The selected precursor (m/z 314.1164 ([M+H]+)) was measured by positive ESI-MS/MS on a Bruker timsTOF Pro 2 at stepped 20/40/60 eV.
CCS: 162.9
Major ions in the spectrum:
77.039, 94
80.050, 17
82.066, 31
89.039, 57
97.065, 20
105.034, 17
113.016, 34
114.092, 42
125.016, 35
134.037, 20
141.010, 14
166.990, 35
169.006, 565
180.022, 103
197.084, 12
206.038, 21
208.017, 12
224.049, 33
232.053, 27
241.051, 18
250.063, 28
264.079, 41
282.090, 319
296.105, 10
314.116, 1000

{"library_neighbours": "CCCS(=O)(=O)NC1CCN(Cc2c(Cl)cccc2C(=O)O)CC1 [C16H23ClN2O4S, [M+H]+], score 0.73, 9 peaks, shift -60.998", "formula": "C15H20ClNO4", "fragments": "282.090 C14H17ClNO3+, 264.079 C14H15ClNO2+, 180.022 C9H7ClNO+, 169.006 C8H6ClO2+, 166.990 C8H4ClO2+, 114.092 C6H12NO+, 89.039 C7H5+, 77.039 C6H5+", "diagnostic_ions": "125.016 = chlorobenzyl; 77.039 = phenyl", "smiles": "COCC1CC(OC)CN1Cc1c(Cl)cccc1C(=O)O"}
